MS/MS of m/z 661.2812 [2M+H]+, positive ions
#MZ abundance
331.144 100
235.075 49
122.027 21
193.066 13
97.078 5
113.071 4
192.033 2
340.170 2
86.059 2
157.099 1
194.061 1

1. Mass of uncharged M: 330.1362
2. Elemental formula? C13H22N4O4S
3. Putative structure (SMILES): Cc1n[nH]c(C)c1C1COCCN1C(=O)CN(C)S(C)(=O)=O
4. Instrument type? Bruker timsTOF Pro 2
5. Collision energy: 20/40/60 eV combined
6. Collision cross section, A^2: 237.8
